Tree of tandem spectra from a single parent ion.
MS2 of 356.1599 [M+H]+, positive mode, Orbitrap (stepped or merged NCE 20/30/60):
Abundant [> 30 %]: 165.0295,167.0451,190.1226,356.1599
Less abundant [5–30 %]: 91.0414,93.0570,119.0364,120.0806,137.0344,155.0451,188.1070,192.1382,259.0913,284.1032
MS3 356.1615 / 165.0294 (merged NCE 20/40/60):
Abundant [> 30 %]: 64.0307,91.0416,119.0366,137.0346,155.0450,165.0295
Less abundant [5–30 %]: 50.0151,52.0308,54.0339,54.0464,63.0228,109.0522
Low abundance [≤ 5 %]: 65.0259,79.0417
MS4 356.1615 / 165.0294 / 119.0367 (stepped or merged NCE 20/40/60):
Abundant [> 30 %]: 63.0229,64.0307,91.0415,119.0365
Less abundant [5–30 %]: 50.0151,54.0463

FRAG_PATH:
C19H22N3O4+, minus C12H17NO gives C7H5N2O3+, minus NO2 gives C7H5NO+
{"formula": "C19H21N3O4", "smiles": "Cc1ncc([N+](=O)[O-])cc1C(=O)N1CC(c2ccccc2)OCC1(C)C"}
